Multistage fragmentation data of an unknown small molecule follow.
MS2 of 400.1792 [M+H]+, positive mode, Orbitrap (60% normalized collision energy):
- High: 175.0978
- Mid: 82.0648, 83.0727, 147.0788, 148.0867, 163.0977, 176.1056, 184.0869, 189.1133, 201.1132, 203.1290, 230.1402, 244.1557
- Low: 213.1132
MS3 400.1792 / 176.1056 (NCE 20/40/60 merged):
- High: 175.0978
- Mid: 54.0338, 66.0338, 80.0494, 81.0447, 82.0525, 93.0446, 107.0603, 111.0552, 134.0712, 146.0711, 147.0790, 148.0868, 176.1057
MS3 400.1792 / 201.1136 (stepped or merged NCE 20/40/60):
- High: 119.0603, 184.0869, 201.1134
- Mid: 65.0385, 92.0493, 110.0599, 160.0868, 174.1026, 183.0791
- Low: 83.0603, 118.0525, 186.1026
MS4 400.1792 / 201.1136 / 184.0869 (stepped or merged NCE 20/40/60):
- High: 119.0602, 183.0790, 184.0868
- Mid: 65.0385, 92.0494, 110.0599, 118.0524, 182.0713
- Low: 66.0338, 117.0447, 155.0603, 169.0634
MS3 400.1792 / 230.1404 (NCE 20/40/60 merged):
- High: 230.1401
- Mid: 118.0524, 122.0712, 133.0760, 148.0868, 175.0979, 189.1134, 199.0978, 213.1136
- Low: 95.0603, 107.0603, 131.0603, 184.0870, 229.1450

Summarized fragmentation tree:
C20H26N5O2S+, minus C11H14NO2S gives C9H12N4+
C20H26N5O2S+, minus C9H13NO2S gives C11H13N4+, minus H3N gives C11H10N3+
C20H26N5O2S+, minus C8H10O2S gives C12H16N5+
Question: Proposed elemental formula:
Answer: C20H25N5O2S
Question: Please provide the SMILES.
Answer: c1c(C)nc2cc(C)nn2c1N1CCC(N(C)S(=O)(=O)Cc2ccccc2)C1
